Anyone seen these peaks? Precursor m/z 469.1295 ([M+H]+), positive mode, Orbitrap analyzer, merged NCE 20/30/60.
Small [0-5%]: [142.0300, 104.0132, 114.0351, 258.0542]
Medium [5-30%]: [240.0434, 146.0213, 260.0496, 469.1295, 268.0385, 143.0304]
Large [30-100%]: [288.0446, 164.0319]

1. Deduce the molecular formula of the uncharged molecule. C21H17F5N4O3
2. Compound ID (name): Lp-PLA2-IN-1
3. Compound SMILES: CN1CCCn2c1cc(OCc1cc(F)c(Oc3ccc(C(F)(F)F)nc3)c(F)c1)nc2=O
